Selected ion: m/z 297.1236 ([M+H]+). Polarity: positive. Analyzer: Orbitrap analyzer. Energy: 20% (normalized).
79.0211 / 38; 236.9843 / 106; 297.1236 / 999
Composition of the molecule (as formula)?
C17H16N2O3
Note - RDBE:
11
